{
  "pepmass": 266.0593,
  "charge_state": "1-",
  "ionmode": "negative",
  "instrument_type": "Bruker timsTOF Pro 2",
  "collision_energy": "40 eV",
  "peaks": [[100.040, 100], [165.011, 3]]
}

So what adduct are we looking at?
[M-H]-
What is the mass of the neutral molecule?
267.0662
Formula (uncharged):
C13H14ClNO3
Notes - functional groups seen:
carboxylic acid; amide; benzene ring; aryl chloride
What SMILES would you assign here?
O=C(CCc1ccccc1Cl)NC1(C(=O)O)CC1
